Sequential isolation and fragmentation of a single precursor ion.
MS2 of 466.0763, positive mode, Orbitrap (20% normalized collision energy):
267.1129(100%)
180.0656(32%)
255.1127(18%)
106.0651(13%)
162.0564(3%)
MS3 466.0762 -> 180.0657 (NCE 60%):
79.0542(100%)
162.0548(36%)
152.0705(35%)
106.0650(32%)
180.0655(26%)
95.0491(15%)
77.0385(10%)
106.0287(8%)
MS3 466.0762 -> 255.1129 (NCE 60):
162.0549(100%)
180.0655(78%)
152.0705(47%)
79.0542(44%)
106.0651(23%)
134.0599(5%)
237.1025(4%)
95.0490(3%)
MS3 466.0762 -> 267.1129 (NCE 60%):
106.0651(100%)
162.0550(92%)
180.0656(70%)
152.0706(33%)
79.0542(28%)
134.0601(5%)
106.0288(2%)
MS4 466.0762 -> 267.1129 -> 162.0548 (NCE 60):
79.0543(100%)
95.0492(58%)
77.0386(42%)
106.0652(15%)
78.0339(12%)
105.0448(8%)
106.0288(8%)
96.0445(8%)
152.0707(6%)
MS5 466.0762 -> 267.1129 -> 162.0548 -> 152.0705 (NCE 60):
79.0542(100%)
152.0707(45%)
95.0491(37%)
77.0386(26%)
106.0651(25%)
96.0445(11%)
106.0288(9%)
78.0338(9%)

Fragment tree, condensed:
C23H21BrN3O3+ -(C8H6BrNO)-> C15H15N2O2+
C23H21BrN3O3+ -(C7H6BrNO)-> C16H15N2O2+ -(C7H7N)-> C9H8NO2+
- Which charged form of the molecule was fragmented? [M+H]+
- Write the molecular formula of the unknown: C23H20BrN3O3
- Resolved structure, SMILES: C1CCc2cc(C(=O)Nc3ccc(CNC(=O)c4ccc(Br)cc4)cc3)c(=O)[nH]c21
